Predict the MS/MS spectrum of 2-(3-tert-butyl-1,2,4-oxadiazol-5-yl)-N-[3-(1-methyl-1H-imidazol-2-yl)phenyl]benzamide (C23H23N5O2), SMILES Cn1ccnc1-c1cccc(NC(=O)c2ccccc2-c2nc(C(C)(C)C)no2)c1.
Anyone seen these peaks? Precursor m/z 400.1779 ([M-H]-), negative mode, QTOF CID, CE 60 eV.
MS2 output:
over 30%:
185.072	170.072	158.048	146.024
5 to 30%:
237.115	198.069 [C11H8N3O-]	157.039	118.027	116.039 [C7H4N2-]	102.037 [C7H4N-]	97.077 [C5H9N2-]
Ion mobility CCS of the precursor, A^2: 201.7
